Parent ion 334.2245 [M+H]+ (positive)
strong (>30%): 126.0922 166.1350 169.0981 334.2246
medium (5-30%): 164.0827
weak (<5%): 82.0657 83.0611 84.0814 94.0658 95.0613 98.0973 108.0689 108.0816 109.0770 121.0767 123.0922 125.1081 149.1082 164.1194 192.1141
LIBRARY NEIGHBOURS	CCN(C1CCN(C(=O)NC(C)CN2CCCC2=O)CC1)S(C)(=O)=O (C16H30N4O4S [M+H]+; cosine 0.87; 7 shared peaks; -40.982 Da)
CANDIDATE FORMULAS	C17H27N5O2 (+2.2 ppm), C15H32N3O3P (-2.7 ppm), C16H31NO6 (+6.3 ppm), C14H28F5N3 (-9.3 ppm), C15H26F3N5 (+9.6 ppm); 13 CHNOPSFCl formulas within 10 ppm
FORMULA	C17H27N5O2
FRAGMENTS	169.0981 C8H13N2O2+, 166.1350 C9H16N3+, 126.0922 C7H12NO+
SMILES	CC(CN1CCCC1=O)NC(=O)N1CCC(c2cncn2C)CC1
INSTRUMENT	Bruker timsTOF Pro 2
COLLISION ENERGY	20/40/60 eV combined
CCS	174.6
